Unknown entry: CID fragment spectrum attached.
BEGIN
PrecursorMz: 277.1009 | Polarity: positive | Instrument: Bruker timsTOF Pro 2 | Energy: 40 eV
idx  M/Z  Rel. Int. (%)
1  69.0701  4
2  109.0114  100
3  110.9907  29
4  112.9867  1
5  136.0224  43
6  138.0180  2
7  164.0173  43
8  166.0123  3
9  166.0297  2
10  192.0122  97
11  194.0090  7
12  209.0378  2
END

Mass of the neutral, [M+H]+ basis: 277.1009 - 1.0073 = 276.0936 Da
35 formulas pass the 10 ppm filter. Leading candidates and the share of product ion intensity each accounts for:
C14H16N2O2S +1.4 ppm, 95%
C9H17ClN6S +4.5 ppm, 83%
C7H13FN8OS +6.9 ppm, 67%
Fragment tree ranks C14H16N2O2S first (+1.4 ppm, RDBE 8).
MS2 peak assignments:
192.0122 C9H6NO2S+, loss of C5H11N
164.0173 C8H6NOS+, loss of C6H11NO
136.0224 C7H6NS+, loss of C7H11NO2
69.0701 C5H9+, loss of C9H8N2O2S
Annotated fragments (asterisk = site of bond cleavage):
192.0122 *C(=O)Cc1coc(-c2cccs2)n1
164.0173 *Cc1coc(-c2cccs2)n1
69.0701 *CCC(*)(C)C
All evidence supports C14H16N2O2S with the connectivity CC1(C)CCN1C(=O)Cc1coc(-c2cccs2)n1.
